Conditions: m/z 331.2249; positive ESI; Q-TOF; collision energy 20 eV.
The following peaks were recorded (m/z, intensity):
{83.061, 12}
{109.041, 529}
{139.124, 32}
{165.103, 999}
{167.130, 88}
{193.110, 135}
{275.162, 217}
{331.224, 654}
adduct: [M+H]+
neutral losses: C4H8 (butene) to 275.162
formula: C17H26N6O
smiles: Cc1nc(C2CCCCN2C(=O)c2cnn(C(C)(C)C)c2C)n[nH]1
